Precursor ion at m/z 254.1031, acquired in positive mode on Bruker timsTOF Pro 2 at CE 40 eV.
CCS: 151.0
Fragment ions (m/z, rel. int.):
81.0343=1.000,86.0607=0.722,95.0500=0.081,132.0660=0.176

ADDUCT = [M+H]+
CANDIDATE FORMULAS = C12H15NO5 (+3.2 ppm), C10H17F2NO2S (+4.0 ppm), C7H16ClN5O3 (+6.5 ppm); 12 CHNOPSFCl formulas within 10 ppm
FORMULA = C12H15NO5
RDBE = 6
GROUPS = carboxylic acid, amide, morpholine, furan
SMILES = O=C(O)C1CN(C(=O)CCc2ccco2)CCO1
